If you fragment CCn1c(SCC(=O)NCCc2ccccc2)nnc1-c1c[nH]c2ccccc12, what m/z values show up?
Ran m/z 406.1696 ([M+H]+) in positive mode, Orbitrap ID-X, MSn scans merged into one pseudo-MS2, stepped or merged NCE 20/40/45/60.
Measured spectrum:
abundant at m/z 89.038 116.049 144.044.
less abundant at m/z 63.023 115.054 142.065 143.060 198.066 229.054 285.081 406.169.
low abundance at m/z 65.038 142.052.
